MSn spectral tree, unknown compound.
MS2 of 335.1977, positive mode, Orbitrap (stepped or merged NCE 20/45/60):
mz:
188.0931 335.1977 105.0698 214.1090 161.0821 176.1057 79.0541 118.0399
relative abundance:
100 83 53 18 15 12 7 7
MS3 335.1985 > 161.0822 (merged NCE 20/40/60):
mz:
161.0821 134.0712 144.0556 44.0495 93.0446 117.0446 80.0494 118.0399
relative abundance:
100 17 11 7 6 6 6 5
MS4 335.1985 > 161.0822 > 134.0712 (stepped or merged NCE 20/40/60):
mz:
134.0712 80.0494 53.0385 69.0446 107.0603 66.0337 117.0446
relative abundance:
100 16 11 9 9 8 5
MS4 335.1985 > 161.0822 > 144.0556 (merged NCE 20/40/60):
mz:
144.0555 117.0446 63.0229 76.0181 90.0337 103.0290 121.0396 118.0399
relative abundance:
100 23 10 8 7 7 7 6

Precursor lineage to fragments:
C19H23N6+ -(C11H14N2)-> C8H9N4+ -(CHN)-> C7H8N3+
C19H23N6+ -(C11H14N2)-> C8H9N4+ -(H3N)-> C8H6N3+
ADDUCT: [M+H]+
FORMULA: C19H22N6
SMILES: c1(-n2ccnc2)cc(N2CCN(CCc3ccccc3)CC2)ncn1
